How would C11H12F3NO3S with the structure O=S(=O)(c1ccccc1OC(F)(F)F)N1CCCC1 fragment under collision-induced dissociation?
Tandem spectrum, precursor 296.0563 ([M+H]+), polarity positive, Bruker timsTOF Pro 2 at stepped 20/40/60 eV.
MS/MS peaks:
strong (>30%): 296.057 [C11H13F3NO3S+] 120.063
medium (5-30%): 95.030 70.066 [C4H8N+] 224.983 [C7H4F3O3S+] 276.051 [C11H12F2NO3S+] 75.024 254.010 [C8H7F3NO3S+] 111.025
weak (<5%): 158.018 234.005 [C8H6F2NO3S+] 74.016 [C6H2+]
CCS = 150.1
